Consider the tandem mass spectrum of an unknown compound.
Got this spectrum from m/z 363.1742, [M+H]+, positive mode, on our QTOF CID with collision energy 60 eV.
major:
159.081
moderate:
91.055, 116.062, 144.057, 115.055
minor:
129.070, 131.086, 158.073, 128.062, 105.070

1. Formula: C19H26N2O3S
2. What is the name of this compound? 1-(cyclopropanesulfonyl)-4-[(5,6-dimethyl-1-benzofuran-2-yl)methyl]-1,4-diazepane
3. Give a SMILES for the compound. O=S(=O)(C1CC1)N1CCCN(Cc2cc3cc(C)c(C)cc3o2)CC1
